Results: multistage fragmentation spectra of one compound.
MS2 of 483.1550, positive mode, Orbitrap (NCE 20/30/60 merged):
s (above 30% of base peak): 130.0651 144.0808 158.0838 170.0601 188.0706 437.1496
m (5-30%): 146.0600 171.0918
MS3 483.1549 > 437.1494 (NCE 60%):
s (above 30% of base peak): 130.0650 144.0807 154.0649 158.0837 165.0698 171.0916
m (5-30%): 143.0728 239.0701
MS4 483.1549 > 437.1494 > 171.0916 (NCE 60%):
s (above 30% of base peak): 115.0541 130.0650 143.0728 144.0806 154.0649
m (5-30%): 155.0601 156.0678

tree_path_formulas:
C28H23N2O6+ -(CH2O2)-> C27H21N2O4+ -(C16H10O4)-> C11H11N2+
adduct: [M+H]+
formula: C28H22N2O6
smiles: O=C(COc1ccc2c(-c3ccccc3)cc(=O)oc2c1)NC(Cc1c[nH]c2ccccc12)C(=O)O
